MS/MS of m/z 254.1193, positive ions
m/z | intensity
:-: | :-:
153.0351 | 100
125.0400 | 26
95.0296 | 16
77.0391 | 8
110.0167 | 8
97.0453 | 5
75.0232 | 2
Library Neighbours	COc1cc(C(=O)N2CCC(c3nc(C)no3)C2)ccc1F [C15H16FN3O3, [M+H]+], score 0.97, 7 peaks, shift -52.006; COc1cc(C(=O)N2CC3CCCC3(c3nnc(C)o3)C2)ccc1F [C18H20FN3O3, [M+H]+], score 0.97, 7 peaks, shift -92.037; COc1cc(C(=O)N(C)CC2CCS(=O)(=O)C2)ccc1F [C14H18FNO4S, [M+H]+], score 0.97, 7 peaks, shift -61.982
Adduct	[M+H]+
Formula	C13H16FNO3
Rdbe	6
Groups	amide; methoxy; benzene ring; aryl fluoride
Smiles	COc1ccc(C(=O)NCC2CCCO2)cc1F
Instrument	Bruker timsTOF Pro 2
Collision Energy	40 eV
Ccs	154.1
